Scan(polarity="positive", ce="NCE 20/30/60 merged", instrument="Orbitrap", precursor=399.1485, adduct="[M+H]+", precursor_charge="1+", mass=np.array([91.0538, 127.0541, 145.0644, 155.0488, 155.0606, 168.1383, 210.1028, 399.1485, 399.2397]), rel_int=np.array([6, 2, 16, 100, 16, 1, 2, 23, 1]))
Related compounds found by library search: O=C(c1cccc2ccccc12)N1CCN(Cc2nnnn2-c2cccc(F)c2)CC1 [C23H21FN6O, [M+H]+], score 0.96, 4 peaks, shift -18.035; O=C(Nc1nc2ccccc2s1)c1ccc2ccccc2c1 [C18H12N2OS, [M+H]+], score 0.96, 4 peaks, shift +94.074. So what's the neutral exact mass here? 398.1413. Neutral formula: C20H22N4O3S. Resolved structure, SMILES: Cn1cnc(S(=O)(=O)N2CCCN(C(=O)c3cccc4ccccc34)CC2)c1.
